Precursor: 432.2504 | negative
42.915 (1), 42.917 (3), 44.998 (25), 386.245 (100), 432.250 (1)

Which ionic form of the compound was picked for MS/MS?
[M+HCOO]-
What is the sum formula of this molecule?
C22H33N3O3
Identify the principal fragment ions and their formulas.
386.245 C22H32N3O3-
Best-matching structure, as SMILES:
CC1OCC(=O)N(Cc2ccccc2)C1C(=O)NC1CC(C)(C)NC(C)(C)C1
Instrument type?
Orbitrap ID-X
Which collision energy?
15% (normalized)
